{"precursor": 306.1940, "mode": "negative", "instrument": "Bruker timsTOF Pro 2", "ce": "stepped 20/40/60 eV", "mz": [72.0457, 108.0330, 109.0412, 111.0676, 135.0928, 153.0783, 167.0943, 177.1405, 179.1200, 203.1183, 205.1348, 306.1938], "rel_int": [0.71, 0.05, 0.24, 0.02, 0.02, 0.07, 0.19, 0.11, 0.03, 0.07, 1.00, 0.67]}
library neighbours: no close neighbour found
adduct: [M-H]-
formula: C15H25N5O2
rdbe: 6
groups: amide
smiles: CC(=O)N(C)Cc1cn(CC(=O)NC2CCC(C)CC2)nn1
